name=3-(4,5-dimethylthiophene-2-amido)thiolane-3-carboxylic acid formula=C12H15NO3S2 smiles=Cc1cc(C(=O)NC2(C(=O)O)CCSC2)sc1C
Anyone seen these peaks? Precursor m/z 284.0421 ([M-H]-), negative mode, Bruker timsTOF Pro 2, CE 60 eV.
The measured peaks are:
# m/z (Th), Abund, Ion
70.996, 18, C3H3S-
80.980, 3, C4HS-
96.003, 14, C5H4S-
111.027, 100, C6H7S-
Ion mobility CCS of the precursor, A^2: 171.1
